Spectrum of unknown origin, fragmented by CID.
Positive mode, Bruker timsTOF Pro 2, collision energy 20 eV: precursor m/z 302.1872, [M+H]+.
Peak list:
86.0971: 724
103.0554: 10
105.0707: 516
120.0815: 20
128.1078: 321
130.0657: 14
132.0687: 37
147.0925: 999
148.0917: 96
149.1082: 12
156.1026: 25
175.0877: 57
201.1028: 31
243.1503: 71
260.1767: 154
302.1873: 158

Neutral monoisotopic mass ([M+H]+): 302.1872 - 1.0073 = 301.1799 Da
Neutral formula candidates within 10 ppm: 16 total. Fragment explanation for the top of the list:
C8H25FN7O2P +2.6 ppm, 76%
C17H23N3O2 +3.0 ppm, 97%
C10H20FN9O +8.1 ppm, 93%
Fragments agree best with C17H23N3O2, which has 8 rings plus double bonds and a +3.0 ppm error.
Working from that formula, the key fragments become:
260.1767 C15H22N3O+, loss of ketene (C2H2O)
243.1503 C15H19N2O+, loss of C2H5NO
175.0877 C10H11N2O+, loss of C7H13NO
147.0925 C9H11N2+, loss of C8H13NO2
128.1078 C7H14NO+, loss of C10H10N2O
105.0707 C8H9+, loss of C9H15N3O2
86.0971 C5H12N+, loss of C12H12N2O2
Annotation: CC(=O)NC(CC(C)C)c1nc(Cc2ccccc2C)no1, C17H23N3O2
